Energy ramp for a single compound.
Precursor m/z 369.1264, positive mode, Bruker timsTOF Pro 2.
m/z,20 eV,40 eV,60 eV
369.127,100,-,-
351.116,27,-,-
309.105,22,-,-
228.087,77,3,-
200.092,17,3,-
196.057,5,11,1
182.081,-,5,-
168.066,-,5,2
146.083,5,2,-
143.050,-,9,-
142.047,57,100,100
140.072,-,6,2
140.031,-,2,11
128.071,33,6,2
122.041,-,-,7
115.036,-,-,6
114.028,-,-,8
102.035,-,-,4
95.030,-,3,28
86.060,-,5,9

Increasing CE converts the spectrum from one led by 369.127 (C17H19F2N2O5+) to one led by 142.047 (C7H6F2N+).
{"adduct": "[M+H]+", "formula": "C17H18F2N2O5", "name": "2-{4-[1-(2,4-difluorophenyl)-5-oxopyrrolidine-3-carbonyl]morpholin-2-yl}acetic acid", "smiles": "O=C(O)CC1CN(C(=O)C2CC(=O)N(c3ccc(F)cc3F)C2)CCO1"}
